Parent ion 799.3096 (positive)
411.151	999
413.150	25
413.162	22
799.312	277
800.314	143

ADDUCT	[2M+Na]+
NEUTRAL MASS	388.1610
FORMULA	C18H23F3N2O4
PRECURSOR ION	C36H46F6N4NaO8+
INSTRUMENT	Bruker timsTOF Pro 2
COLLISION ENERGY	20 eV
CCS	267.2
